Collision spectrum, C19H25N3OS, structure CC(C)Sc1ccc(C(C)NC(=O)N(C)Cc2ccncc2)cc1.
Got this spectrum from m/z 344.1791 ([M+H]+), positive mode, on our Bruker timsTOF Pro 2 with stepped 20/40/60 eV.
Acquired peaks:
80.0495 5 C5H6N+
103.0546 19 C8H7+
104.0623 20 C8H8+
109.0110 14 C6H5S+
121.0766 30 C7H9N2+
135.0269 22 C8H7S+
137.0426 100 C8H9S+
165.0902 6 C8H11N3O+
166.0982 29 C8H12N3O+
179.0896 94 C11H15S+
181.0864 5
344.1800 41 C19H26N3OS+
Ion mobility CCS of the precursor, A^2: 179.3
